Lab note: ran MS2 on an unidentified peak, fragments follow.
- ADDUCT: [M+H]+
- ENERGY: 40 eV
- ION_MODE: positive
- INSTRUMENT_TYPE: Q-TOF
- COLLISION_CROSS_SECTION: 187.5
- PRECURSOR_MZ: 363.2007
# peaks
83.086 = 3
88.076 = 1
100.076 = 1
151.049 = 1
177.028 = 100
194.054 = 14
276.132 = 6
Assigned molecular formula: C16H25F3N4O2. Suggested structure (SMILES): CC(C)CC(CNC(=O)c1cnn(CC(F)(F)F)c1)N1CCOCC1. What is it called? N-[4-methyl-2-(morpholin-4-yl)pentyl]-1-(2,2,2-trifluoroethyl)-1H-pyrazole-4-carboxamide.
